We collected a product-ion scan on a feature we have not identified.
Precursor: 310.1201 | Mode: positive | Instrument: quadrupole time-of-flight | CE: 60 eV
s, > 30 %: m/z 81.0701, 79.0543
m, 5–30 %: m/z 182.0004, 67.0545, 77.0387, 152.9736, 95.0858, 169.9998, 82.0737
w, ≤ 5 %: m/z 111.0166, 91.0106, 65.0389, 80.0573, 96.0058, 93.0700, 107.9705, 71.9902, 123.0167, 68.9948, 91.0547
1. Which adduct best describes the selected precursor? [M+H]+
2. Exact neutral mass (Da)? 309.1123
3. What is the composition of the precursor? C12H19F3N3OS+
4. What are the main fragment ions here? 182.0004 C4H3F3N3S+, 152.9736 C3F3N2S+, 81.0701 C6H9+, 79.0543 C6H7+, 67.0545 C5H7+
5. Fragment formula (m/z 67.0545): C5H7+
6. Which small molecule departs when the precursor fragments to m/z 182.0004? C8H16O
7. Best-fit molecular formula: C12H18F3N3OS
8. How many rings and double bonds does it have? 4
9. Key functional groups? alcohol; trifluoromethyl
10. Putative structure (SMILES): OC1CCCCC1CCCNc1nnc(C(F)(F)F)s1
